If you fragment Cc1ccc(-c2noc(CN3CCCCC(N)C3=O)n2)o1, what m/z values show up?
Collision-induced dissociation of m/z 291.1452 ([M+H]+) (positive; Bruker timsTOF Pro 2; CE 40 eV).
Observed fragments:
68.050 5
69.058 5
70.065 65
84.081 70
96.081 100
113.108 92
125.106 9
135.056 15
Collision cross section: 176.2
